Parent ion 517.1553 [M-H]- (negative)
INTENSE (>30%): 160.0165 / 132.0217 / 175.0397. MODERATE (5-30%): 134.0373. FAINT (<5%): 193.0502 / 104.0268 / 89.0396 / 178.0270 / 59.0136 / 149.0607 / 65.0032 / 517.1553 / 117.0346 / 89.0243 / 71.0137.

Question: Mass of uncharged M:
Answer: 518.1636
Question: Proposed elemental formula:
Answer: C22H30O14
Question: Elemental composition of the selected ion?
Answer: C22H29O14-
Question: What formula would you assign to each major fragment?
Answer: 175.0397 C10H7O3-, 160.0165 C9H4O3-, 132.0217 C8H4O2-
Question: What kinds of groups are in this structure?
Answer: ester; phenol; alcohol; methoxy; glycoside; benzene ring
Question: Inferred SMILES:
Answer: COc1cc(C=CC(=O)OC2C(O)C(CO)OC2(CO)OC2OC(CO)C(O)C(O)C2O)ccc1O
Question: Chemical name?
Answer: Sibiricose A5
Question: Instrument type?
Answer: Orbitrap ID-X, MSn scans merged into one pseudo-MS2
Question: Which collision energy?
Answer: merged NCE 20/30/40/60
